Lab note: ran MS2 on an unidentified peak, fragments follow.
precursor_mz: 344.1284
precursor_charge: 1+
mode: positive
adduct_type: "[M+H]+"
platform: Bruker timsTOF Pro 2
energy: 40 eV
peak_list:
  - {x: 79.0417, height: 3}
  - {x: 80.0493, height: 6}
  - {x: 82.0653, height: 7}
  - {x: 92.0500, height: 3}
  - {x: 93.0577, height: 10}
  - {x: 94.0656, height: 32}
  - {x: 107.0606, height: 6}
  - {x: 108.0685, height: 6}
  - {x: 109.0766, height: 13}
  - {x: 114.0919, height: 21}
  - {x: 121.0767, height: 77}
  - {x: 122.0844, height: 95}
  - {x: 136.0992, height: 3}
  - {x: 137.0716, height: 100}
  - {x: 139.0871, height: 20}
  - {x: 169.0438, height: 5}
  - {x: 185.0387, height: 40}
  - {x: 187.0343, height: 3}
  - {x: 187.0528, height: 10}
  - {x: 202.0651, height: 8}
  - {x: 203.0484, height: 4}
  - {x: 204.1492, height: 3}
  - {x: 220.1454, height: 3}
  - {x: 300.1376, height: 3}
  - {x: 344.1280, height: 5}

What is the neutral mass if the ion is [M+H]+? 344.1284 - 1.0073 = 343.1211 Da.
Mass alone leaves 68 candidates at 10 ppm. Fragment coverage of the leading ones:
C13H19FN5O3P +0.5 ppm, 99%
C12H15F2N7O3 +2.0 ppm, 97%
C14H21N3O5S +2.7 ppm, 99%
C10H20F2N5O4P -2.8 ppm, 98%
C12H18FN7O2S -4.5 ppm, 98%
Result: C14H21N3O5S (+2.7 ppm, RDBE 6). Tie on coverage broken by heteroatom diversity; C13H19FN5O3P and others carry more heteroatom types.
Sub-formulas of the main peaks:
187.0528 C7H11N2O2S+, loss of C7H11NO3
185.0387 C7H9N2O2S+, loss of C7H13NO3
122.0844 C7H10N2+, loss of C7H12NO5S
121.0767 C7H9N2+, loss of C7H13NO5S
114.0919 C6H12NO+, loss of C8H10N2O4S
109.0766 C6H9N2+, loss of C8H13NO5S
94.0656 C6H8N+, loss of C8H14N2O5S
Observed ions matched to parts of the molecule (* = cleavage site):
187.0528 *S(=O)(=O)c1ccc(N(C)C)nc1
185.0387 *S(=O)(=O)c1ccc(N(C)C)nc1
122.0844 *c1ccc(N(C)C)nc1
121.0767 *c1ccc(N(C)C)nc1
We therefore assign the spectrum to COCC1(C(=O)O)CCCN1S(=O)(=O)c1ccc(N(C)C)nc1, a compound of formula C14H21N3O5S.
